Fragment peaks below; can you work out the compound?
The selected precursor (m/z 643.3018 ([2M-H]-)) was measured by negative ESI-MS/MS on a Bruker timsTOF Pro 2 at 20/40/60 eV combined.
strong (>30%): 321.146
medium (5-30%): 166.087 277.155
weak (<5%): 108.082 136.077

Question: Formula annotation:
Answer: C16H22N2O5
Question: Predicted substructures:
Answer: carboxylic acid; amide; piperidine
Question: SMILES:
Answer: Cc1cc(C2(C(=O)N3CCCC(C(=O)O)C3)CCOCC2)on1
